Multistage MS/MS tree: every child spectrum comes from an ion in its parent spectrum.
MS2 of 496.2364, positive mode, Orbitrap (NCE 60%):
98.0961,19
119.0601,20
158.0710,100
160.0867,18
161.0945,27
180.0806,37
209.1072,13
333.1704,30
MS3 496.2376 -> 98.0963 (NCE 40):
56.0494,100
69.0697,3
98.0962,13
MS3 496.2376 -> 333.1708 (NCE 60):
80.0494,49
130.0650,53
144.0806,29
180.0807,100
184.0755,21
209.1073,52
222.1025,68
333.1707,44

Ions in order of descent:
C26H34N5O3S+ -(C20H22N4O3S)-> C6H12N+
C26H34N5O3S+ -(C6H13NO2S)-> C20H21N4O+
{"adduct": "[M+H]+", "formula": "C26H33N5O3S", "smiles": "O=S(=O)(c1ccc2c(ccn2CCC(=O)N2CCN(c3ccccn3)CC2)c1)N1CCC(C)CC1", "name": "3-{5-[(4-METHYLPIPERIDIN-1-YL)SULFONYL]-1H-INDOL-1-YL}-1-[4-(PYRIDIN-2-YL)PIPERAZIN-1-YL]PROPAN-1-ONE"}
